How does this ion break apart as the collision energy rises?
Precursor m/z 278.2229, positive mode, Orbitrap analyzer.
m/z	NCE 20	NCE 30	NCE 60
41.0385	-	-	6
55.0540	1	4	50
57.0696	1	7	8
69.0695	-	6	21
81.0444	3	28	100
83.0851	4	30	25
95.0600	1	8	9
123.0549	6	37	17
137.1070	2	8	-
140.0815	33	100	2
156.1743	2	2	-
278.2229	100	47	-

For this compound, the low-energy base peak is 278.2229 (C16H28N3O+) and the high-energy base peak is 81.0444 (C4H5N2+).
Adduct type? [M+H]+. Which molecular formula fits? C16H27N3O. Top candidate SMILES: CC1(C)CC(NC(=O)CCc2cn[nH]c2)CC(C)(C)C1. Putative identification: 3-(1H-PYRAZOL-4-YL)-N-(3,3,5,5-TETRAMETHYLCYCLOHEXYL)PROPANAMIDE.
